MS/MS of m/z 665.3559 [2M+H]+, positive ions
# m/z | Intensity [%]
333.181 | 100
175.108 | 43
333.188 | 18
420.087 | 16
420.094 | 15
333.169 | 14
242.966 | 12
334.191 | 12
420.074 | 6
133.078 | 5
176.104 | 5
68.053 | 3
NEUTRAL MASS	332.1736
FORMULA	C18H24N2O4
RDBE	8
SMILES	Cc1ccccc1C1CC1C(=O)N1CC(O)C(N(C)CC(=O)O)C1
INSTRUMENT	Bruker timsTOF Pro 2
COLLISION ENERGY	40 eV
CCS	252.0
